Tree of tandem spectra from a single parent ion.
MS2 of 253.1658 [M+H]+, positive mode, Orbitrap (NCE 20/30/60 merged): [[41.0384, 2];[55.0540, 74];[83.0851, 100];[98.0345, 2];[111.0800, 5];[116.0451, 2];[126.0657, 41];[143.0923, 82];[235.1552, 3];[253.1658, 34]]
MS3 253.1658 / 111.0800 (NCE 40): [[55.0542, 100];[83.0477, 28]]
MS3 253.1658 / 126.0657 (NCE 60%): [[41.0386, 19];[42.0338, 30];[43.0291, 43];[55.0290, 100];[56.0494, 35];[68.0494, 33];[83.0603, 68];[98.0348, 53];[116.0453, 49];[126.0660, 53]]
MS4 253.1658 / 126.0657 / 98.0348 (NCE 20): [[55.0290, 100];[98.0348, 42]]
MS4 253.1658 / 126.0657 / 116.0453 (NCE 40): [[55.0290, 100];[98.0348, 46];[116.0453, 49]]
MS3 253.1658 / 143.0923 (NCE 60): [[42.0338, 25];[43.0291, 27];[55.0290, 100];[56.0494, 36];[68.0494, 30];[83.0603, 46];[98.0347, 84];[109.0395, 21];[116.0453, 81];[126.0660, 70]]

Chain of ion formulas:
C12H21N4O2+, minus C5H10N4O gives C7H11O+
C12H21N4O2+, minus C7H13NO gives C5H8N3O+, minus C2H4 gives C3H4N3O+
C12H21N4O2+, minus C7H10O gives C5H11N4O+
Formula	C12H20N4O2
Smiles	O=C(NCCCc1n[nH]c(=O)[nH]1)C1CCCCC1
